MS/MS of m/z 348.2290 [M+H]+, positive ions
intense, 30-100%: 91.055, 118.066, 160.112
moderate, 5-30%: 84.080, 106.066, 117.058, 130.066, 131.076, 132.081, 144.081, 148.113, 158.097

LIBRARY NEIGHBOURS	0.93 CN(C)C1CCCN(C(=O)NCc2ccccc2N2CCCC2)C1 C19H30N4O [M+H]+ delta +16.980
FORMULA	C19H29N3O3
SMILES	c1cccc(N2CCCC2)c1CNC(=O)C(NC(=O)COC)C(C)C
INSTRUMENT	Bruker timsTOF Pro 2
COLLISION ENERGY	60 eV
CCS	183.7
